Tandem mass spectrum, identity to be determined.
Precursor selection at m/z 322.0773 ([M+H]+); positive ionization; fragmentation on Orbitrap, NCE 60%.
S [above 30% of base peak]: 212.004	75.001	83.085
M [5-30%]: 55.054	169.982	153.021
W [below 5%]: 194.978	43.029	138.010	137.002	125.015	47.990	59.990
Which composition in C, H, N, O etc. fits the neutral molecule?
C15H16ClN3OS
SMILES:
O=C(Nc1nnc(-c2ccccc2Cl)s1)C1CCCCC1
